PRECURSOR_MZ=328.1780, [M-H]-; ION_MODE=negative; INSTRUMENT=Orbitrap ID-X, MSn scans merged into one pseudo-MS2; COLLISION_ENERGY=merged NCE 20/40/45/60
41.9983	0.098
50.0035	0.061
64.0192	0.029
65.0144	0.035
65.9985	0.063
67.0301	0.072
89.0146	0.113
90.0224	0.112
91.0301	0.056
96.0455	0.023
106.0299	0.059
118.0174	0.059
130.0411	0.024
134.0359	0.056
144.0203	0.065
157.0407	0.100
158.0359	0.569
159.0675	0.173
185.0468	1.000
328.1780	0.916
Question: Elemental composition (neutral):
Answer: C17H23N5O2
Question: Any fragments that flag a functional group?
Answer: 41.9983 = cyanate
Question: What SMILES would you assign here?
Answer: COCC1(C)CCN(C(=O)Nc2ccc(-n3cccn3)nc2)CC1
